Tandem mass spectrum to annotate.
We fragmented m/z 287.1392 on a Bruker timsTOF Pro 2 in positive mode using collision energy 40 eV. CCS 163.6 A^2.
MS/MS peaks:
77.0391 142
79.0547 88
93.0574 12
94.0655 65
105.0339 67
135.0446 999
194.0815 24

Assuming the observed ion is [M+H]+, M is 287.1392 - 1.0073 = 286.1319 Da.
Only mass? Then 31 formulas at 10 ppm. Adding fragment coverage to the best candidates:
C16H18N2O3 +0.6 ppm, 100%
C9H18N8OS -1.8 ppm, 100%
C13H19FN2O4 -3.4 ppm, 100%
C11H19ClN6O +3.6 ppm, 100%
Result: C16H18N2O3 (+0.6 ppm, RDBE 9). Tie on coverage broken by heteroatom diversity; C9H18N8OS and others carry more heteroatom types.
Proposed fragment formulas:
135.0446 C8H7O2+, loss of C8H12N2O
105.0339 C7H5O+, loss of C9H14N2O2
94.0655 C6H8N+, loss of C10H11NO3
79.0547 C6H7+, loss of C10H12N2O3
77.0391 C6H5+, loss of C10H14N2O3; phenyl
Candidate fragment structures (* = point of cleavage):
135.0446 *Cc1cccc2c1OCO2
94.0655 *Cc1cccnc1
Identified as OCCN(Cc1cccnc1)Cc1cccc2c1OCO2 (molecular formula C16H18N2O3).
